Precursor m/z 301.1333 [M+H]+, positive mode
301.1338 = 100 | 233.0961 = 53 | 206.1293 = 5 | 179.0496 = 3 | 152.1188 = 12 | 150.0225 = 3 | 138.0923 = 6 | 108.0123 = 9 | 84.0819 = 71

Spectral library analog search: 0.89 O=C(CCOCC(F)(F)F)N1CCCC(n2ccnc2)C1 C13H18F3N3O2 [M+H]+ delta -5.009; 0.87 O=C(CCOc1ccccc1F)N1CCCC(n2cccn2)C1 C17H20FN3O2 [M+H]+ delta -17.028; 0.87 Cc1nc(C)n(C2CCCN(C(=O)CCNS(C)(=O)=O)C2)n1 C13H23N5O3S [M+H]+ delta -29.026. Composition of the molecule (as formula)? C12H20N4O3S. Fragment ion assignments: 233.0961 C9H17N2O3S+, 206.1293 C11H16N3O+, 179.0496 C5H11N2O3S+, 152.1188 C8H14N3+, 138.0923 C8H12NO+, 108.0123 C2H6NO2S+, 84.0819 C5H10N+. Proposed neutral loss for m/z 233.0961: C3H4N2. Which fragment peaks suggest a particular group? 84.0819 = tetrahydropyridinium (piperidine type). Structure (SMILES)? CS(=O)(=O)NCCC(=O)N1CCCC(n2cccn2)C1. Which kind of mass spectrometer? Bruker timsTOF Pro 2. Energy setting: 20/40/60 eV combined. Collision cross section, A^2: 157.9.
